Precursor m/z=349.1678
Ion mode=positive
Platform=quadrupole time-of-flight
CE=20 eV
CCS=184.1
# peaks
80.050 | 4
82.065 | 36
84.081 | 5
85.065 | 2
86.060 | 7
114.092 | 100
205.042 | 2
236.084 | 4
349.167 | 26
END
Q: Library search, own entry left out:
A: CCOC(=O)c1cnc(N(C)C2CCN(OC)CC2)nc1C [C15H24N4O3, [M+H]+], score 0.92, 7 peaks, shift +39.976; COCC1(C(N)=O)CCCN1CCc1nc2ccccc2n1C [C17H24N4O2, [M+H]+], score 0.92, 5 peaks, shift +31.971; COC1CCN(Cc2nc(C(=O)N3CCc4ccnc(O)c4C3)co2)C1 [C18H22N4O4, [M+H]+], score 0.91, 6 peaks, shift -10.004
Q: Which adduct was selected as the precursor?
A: [M+H]+
Q: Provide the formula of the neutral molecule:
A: C17H21FN4O3
Q: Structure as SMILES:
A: c1cc(-n2cc(O)c(C(=O)N(C)C3CCN(OC)CC3)n2)ccc1F
